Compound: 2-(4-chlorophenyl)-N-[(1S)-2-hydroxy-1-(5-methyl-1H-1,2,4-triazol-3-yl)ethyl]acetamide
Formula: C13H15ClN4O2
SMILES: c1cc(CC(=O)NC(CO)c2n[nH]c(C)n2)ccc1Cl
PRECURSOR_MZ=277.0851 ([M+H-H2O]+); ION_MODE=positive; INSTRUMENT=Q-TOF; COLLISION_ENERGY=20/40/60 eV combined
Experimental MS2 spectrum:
> 30 %: [97.065 / 125.016 [C7H6Cl+] / 125.083 [C5H9N4+] / 126.067 [C5H8N3O+] / 277.086 [C13H14ClN4O+]]
5–30 %: [84.056 [C3H6N3+] / 89.040 [C7H5+] / 98.072 [C4H8N3+]]
≤ 5 %: [108.055 [C5H6N3+] / 137.072]
